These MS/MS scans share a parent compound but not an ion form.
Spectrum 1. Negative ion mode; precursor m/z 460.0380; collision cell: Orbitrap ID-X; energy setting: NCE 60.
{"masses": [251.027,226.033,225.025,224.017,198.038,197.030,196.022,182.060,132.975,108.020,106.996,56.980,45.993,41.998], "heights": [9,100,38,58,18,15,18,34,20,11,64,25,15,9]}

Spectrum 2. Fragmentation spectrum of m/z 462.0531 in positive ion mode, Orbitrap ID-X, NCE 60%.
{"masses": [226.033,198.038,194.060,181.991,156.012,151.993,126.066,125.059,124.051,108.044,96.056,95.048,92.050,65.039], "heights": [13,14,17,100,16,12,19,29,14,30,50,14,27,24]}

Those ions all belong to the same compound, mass 461.0453 from 460.0380 as [M-H]-, 461.0458 from 462.0531 as [M+H]+.
1. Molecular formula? C18H15N5O6S2
2. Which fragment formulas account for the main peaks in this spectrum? from the [M-H]- precursor, 132.975 C7HOS-; 108.020 C4H2N3O-; 106.996 C6H3S-; 45.993 NO2-; 41.998 CNO-
3. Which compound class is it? Benzenoids > Benzene and substituted derivatives > Benzenesulfonamides
4. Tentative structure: COc1nccnc1NS(=O)(=O)c1ccc(NC(=O)C=Cc2ccc([N+](=O)[O-])s2)cc1
5. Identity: Necrosulfonamide
